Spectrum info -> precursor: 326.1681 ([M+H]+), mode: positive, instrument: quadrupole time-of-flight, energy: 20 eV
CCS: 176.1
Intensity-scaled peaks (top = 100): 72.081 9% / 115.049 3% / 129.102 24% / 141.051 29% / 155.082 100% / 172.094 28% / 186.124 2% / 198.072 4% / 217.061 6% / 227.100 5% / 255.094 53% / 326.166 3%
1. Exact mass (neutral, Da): 325.1602
2. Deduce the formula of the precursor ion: C16H22F2N3O2+
3. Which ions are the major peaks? 255.094 C12H13F2N2O2+, 155.082 C7H11N2O2+, 141.051 C8H7F2+
4. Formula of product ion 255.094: C12H13F2N2O2+
5. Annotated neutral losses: C4H9N (pyrrolidine) to 255.094
6. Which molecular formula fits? C16H21F2N3O2
7. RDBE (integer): 7
8. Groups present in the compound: amide, urea, benzene ring, pyrrolidine, aryl fluoride
9. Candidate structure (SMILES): CC(c1cc(F)ccc1F)N(C)C(=O)NCC(=O)N1CCCC1
